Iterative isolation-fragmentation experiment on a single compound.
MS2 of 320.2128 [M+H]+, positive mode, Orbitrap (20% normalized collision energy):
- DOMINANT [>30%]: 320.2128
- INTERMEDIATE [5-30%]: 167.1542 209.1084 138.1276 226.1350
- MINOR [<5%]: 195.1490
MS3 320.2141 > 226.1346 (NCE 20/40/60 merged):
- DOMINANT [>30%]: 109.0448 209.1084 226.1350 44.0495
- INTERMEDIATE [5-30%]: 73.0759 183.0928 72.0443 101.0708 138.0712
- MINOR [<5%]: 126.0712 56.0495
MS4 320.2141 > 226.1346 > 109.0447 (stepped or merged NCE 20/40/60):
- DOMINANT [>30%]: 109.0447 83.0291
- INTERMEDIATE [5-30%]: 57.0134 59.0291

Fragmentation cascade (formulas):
C18H27FN3O+ -(C7H10)-> C11H17FN3O+ -(C4H11N3O)-> C7H6F+
From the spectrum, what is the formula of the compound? C18H26FN3O. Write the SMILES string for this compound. O=C(CN1CCNCC12CCCCC2)NCc1ccc(F)cc1.
